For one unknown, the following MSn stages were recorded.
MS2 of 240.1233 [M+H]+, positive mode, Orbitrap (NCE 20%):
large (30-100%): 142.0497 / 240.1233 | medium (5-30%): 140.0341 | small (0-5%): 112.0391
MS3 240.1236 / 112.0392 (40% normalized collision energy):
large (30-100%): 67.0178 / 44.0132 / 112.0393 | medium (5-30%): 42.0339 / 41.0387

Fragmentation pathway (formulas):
C12H18NO4+, minus C7H12O2 gives C5H6NO2+
Determine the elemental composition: C12H17NO4. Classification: Organoheterocyclic compounds > Pyridines and derivatives > Hydropyridines. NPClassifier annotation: Alkaloids; Nicotinic acid alkaloids; Pyridine alkaloids. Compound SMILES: C1(C(O)CC(C)C)Oc2cc(C)[nH]c(=O)c2O1. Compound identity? Dihydroisoflavipucine. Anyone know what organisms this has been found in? Aspergillus terreus.
